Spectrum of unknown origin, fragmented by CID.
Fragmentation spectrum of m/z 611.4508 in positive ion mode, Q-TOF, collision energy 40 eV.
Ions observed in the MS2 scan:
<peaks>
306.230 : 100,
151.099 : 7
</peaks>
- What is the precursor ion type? [2M+H]+
- From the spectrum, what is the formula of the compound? C16H27N5O
- Resolved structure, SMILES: Cc1nnc2n1CC(C(=O)N(C)C1CCCCCC1)N(C)C2
